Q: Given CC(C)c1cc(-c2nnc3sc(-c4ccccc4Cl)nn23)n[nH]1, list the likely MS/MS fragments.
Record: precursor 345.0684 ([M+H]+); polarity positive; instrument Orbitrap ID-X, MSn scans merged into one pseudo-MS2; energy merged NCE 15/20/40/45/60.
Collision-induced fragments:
peak 43.0542 0.061 [C3H7+] / peak 94.0397 0.100 / peak 98.9994 0.060 / peak 120.0554 0.054 / peak 136.0867 0.609 / peak 151.0056 0.090 / peak 154.9714 0.069 / peak 345.0679 1.000 [C15H14ClN6S+]
